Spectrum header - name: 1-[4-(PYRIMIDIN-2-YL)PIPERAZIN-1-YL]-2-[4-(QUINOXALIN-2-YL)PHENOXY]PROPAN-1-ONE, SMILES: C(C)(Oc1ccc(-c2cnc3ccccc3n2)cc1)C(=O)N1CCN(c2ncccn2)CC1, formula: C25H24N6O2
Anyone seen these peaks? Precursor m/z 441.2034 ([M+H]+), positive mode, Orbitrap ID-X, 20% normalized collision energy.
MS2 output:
Peak|mass|rel_int
1|121.0626|23
2|163.0975|28
3|165.1130|80
4|191.1284|130
5|219.1239|25
6|223.0860|55
7|249.1019|87
8|277.0957|32
9|441.2030|999
